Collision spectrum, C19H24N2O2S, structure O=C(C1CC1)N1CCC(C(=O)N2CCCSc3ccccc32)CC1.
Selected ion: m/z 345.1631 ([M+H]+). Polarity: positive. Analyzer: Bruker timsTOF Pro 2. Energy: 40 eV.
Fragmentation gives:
mz[69.0340] = 5 <C4H5O+>,
mz[84.0811] = 27 <C5H10N+>,
mz[94.0659] = 2 <C6H8N+>,
mz[110.0610] = 4 <C6H8NO+>,
mz[112.0765] = 100 <C6H10NO+>,
mz[152.1078] = 9 <C9H14NO+>,
mz[166.0693] = 9 <C9H12NS+>,
mz[277.1363] = 4 <C15H21N2OS+>
CCS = 178.6
